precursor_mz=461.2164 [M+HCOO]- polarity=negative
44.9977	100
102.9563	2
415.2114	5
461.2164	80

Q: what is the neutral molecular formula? C24H32O6
Note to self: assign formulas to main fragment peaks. 415.2114 C24H31O6-
Compound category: Steroids and steroid derivatives / Steroid lactones
NP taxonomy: Terpenoids / Steroids
Structure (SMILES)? C12CCC3(O)CC(O)CCC3(C)C1CCC1(C)C(c3ccc(=O)oc3)C(O)C3OC231
Any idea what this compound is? Desacetylcinobufotalin
Most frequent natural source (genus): Bufo
MS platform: Orbitrap ID-X
Energy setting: 15% (normalized)
